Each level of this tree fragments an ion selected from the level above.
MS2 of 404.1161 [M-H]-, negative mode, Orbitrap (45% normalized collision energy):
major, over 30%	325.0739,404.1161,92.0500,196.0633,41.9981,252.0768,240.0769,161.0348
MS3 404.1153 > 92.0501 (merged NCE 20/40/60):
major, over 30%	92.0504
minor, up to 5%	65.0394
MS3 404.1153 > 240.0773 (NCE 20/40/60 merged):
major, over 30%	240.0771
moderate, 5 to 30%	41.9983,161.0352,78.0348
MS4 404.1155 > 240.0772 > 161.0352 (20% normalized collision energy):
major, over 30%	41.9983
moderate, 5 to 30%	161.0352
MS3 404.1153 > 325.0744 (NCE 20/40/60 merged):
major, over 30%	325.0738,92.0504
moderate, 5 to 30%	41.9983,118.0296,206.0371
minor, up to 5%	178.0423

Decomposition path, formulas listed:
C23H19ClN3O2- -(C17H13ClN2O2)-> C6H6N-
C23H19ClN3O2- -(C10H9Cl)-> C13H10N3O2- -(C5H5N)-> C8H5N2O2-
C23H19ClN3O2- -(C5H5N)-> C18H14ClN2O2-
{"formula": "C23H20ClN3O2", "smiles": "O=C(NCC1(c2ccc(Cl)cc2)CC1)c1ccc(NC(=O)c2ccncc2)cc1"}
